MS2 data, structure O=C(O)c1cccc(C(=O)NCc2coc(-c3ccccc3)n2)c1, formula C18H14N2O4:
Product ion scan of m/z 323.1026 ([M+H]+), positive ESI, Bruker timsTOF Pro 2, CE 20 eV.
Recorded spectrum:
158.0607 = 100,
323.1030 = 58,
149.0242 = 40,
157.0767 = 24,
130.0657 = 18,
103.0553 = 15,
220.0609 = 14,
201.0663 = 8
